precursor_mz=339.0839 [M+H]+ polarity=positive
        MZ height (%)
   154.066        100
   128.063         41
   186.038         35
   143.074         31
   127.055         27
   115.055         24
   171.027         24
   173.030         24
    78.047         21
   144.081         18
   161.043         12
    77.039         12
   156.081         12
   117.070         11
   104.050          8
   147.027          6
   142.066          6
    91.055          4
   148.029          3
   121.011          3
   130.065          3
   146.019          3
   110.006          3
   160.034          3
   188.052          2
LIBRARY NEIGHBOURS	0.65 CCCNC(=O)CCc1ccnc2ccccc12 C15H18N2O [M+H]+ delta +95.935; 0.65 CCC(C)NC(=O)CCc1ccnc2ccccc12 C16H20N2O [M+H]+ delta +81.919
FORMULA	C15H18N2O3S2
FRAGMENTS	156.081 C11H10N+, 144.081 C10H10N+, 143.074 C10H9N+, 128.063 C10H8+, 127.055 C10H7+, 115.055 C9H7+, 78.047 C6H6+, 77.039 C6H5+
SMILES	O=S(=O)(Nc1cccc(CN2CCOCC2)c1)c1cccs1
INSTRUMENT	Bruker timsTOF Pro 2
COLLISION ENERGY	60 eV
CCS	174.0
